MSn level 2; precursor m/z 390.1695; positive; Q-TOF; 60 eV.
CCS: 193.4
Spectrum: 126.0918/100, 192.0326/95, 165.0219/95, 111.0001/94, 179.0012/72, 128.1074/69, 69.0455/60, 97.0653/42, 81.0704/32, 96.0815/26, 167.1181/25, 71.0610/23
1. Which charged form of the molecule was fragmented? [M+H]+
2. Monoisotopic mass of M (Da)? 389.1619
3. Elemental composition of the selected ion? C19H25ClN5O2+
4. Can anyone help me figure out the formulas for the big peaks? 192.0326 C9H7ClN3+, 179.0012 C8H4ClN2O+, 165.0219 C8H6ClN2+, 126.0918 C7H12NO+, 111.0001 C6H4Cl+
5. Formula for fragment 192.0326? C9H7ClN3+
6. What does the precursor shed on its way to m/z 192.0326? C10H18N2O2
7. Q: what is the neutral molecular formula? C19H24ClN5O2
8. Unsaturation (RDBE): 10
9. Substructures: guanidine; benzene ring; pyrrolidine; aryl chloride
10. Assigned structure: CN=C(NCCc1nc(-c2cccc(Cl)c2)no1)N1CCC2(CCOC2)C1
11. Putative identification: N-{2-[3-(3-chlorophenyl)-1,2,4-oxadiazol-5-yl]ethyl}-N'-methyl-2-oxa-7-azaspiro[4.4]nonane-7-carboximidamide
